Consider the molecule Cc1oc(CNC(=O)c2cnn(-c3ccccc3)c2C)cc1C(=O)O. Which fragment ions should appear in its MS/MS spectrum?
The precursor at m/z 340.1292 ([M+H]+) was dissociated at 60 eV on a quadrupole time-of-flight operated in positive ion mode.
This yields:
m/z         norm. int.  annotation
77.0399     0.26        C6H5+
79.0192     0.17        C5H3O+
91.0553     0.05
93.0346     0.17        C6H5O+
116.0503    0.07
117.0588    0.12
118.0661    0.39
121.0294    1.00        C7H5O2+
130.0665    0.21
132.0818    0.03
139.0397    0.27        C7H7O3+
142.0526    0.04        C9H6N2+
155.0610    0.03        C10H7N2+
156.0687    0.04        C10H8N2+
157.0772    0.08        C10H9N2+
158.0615    0.04
159.0569    0.03
159.0924    0.14        C10H11N2+
185.0715    0.32        C11H9N2O+
